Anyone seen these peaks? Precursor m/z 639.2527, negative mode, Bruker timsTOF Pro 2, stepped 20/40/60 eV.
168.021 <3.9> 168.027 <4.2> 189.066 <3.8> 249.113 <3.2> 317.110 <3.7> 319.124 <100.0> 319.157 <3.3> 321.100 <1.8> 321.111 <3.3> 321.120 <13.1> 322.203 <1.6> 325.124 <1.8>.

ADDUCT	[2M-H]-
NEUTRAL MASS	320.1292
FORMULA	C17H21ClN2O2
SMILES	CC(=O)Nc1ccc(Cl)c(C(=O)NCCC2=CCCCC2)c1
NAME	2-chloro-N-[2-(cyclohex-1-en-1-yl)ethyl]-5-acetamidobenzamide
